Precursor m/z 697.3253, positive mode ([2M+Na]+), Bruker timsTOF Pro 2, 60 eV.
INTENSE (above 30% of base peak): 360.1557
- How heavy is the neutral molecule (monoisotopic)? 337.1678
- What's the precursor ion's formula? C42H46N2NaO6+
- Interpreted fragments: 360.1557 C21H23NNaO3+
- What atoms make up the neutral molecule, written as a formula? C21H23NO3
- Structure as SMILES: CN(CC1COc2ccccc2O1)C(=O)Cc1ccc2c(c1)CCC2
